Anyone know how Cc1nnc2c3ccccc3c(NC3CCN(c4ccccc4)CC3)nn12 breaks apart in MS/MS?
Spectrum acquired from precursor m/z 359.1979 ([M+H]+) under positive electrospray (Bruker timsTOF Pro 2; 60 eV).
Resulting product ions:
77.0389=0.58[C6H5+] 104.0499=1.00[C7H6N+] 106.0655=0.96[C7H8N+] 118.0658=0.33[C8H8N+] 131.0606=0.28 132.0797=0.54[C9H10N+] 160.1127=0.41[C11H14N+] 200.0937=0.60[C10H10N5+]
CCS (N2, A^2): 192.6
